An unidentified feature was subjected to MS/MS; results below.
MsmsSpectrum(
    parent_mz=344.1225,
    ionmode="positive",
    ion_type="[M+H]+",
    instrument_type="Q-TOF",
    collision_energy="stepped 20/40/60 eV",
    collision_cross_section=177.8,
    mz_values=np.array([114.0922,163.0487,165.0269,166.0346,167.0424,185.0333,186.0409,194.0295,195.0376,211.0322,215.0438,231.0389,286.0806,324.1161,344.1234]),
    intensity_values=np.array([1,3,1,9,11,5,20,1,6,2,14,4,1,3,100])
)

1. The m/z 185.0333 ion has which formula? C8H4F3N2+
2. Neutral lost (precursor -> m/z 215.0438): C6H11NO2
3. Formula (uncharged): C15H16F3N3O3
4. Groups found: amide, alcohol, methoxy, pyridine, pyrrolidine, imidazole, trifluoromethyl
5. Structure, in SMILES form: COC1CC(CO)N(C(=O)c2ccc3nc(C(F)(F)F)cn3c2)C1
6. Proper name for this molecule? [(2S,4S)-4-methoxy-1-[2-(trifluoromethyl)imidazo[1,2-a]pyridine-6-carbonyl]pyrrolidin-2-yl]methanol
